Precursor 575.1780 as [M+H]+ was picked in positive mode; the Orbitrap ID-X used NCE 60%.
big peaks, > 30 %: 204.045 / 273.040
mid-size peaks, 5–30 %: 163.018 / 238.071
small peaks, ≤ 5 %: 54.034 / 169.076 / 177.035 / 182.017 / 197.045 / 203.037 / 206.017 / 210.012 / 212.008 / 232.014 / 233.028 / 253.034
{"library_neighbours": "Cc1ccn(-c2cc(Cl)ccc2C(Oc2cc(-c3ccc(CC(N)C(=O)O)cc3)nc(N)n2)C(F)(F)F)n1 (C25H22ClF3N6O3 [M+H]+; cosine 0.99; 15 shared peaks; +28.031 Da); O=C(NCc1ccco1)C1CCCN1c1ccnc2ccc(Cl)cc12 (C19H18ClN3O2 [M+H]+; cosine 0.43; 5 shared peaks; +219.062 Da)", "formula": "C27H26ClF3N6O3", "precursor_ion": "C27H27ClF3N6O3+", "fragments": "273.040 C12H9ClF3N2+; 233.028 C12H7ClFN2+; 203.037 C11H8ClN2+", "rdbe": "16", "smiles": "n1c(OC(c2ccc(Cl)cc2-n2ccc(C)n2)C(F)(F)F)cc(-c2ccc(CC(N)C(=O)OCC)cc2)nc1N", "name": "Telotristat ethyl"}
